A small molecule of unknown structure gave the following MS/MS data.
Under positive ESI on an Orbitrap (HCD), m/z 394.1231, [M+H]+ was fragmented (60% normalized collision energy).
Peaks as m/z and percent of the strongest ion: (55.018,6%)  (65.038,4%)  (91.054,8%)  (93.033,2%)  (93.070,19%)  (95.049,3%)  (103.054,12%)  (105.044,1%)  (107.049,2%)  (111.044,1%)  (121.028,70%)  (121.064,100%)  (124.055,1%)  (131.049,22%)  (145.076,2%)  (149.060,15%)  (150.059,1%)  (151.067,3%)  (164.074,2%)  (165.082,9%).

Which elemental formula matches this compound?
C18H20FN3O4S
Identify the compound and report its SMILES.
CCOc1ccccc1C(=O)NCCN1c2cc(F)ccc2N(C)S1(=O)=O
